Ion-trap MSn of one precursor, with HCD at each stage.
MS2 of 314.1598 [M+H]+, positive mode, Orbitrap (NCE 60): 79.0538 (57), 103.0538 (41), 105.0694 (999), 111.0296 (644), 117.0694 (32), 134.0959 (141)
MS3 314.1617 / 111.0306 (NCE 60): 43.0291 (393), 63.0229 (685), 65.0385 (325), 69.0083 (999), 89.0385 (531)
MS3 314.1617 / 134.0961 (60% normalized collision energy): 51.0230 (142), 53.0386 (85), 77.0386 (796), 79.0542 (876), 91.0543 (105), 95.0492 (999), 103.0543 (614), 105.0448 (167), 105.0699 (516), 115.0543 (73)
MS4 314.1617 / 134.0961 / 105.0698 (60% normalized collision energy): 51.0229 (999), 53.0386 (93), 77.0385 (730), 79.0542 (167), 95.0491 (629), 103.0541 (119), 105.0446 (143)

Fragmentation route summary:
C16H20N5O2+, minus C13H17NO gives C3H3N4O+
C16H20N5O2+, minus C7H8N4O2 gives C9H12N+, minus CH3N gives C8H9+
FORMULA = C16H19N5O2
SMILES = CC(C)n1ncnc1N1C(=O)CN(CCc2ccccc2)C1=O
